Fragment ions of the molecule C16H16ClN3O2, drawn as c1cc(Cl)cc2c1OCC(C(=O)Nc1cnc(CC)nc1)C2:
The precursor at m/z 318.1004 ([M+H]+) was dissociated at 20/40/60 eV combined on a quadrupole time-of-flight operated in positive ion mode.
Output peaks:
97.0767	7
103.0548	5	C8H7+
109.0653	7
124.0875	46	C6H10N3+
150.0667	12	C7H8N3O+
178.0981	30	C9H12N3O+
318.1013	100	C16H17ClN3O2+
Ion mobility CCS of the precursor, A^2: 178.7
